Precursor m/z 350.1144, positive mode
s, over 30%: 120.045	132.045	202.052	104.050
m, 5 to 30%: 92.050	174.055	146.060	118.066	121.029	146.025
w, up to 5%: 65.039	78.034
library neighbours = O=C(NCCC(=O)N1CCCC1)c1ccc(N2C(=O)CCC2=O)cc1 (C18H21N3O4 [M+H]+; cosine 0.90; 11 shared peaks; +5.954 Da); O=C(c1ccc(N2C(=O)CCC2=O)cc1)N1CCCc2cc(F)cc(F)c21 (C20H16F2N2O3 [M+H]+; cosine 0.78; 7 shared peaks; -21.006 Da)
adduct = [M+H]+
neutral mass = 349.1063
candidate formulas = C19H15N3O4 (+2.5 ppm), C11H20ClN7O2S (-4.7 ppm), C12H12FN9O3 (+6.9 ppm), C24H15NO2 (-9.0 ppm), C10H22F2N3O4PS (+9.9 ppm); 89 CHNOPSFCl formulas within 10 ppm
formula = C19H15N3O4
precursor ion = C19H16N3O4+
smiles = O=C1CN(C(=O)c2ccc(N3C(=O)CCC3=O)cc2)c2ccccc2N1
instrument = Bruker timsTOF Pro 2
collision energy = 60 eV
ccs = 185.9
